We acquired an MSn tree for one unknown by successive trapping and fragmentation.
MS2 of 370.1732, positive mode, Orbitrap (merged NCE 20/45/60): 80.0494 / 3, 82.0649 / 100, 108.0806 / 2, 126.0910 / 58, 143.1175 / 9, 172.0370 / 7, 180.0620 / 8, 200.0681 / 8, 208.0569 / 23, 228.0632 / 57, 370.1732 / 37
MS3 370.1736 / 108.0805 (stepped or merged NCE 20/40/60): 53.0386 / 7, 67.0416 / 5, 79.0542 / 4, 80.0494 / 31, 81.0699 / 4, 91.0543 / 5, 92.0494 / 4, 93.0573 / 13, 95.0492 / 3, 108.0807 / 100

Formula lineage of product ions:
C18H23F3N3O2+, minus C11H13F3N2O2 gives C7H10N+
adduct	[M+H]+
formula	C18H22F3N3O2
smiles	O=C(CCC1CCNC1)NC1CC(=O)N(c2cccc(C(F)(F)F)c2)C1
